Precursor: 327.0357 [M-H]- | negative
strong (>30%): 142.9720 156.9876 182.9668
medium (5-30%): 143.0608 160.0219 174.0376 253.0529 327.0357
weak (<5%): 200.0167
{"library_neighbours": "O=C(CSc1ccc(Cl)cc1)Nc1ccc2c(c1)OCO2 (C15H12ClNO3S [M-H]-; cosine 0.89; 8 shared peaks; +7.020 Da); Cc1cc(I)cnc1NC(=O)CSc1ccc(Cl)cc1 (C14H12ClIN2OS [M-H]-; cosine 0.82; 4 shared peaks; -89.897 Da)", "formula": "C17H13ClN2OS", "smiles": "O=C(CSc1ccc(Cl)cc1)Nc1cccc2ncccc12", "instrument": "Orbitrap ID-X", "collision_energy": "NCE 30%"}
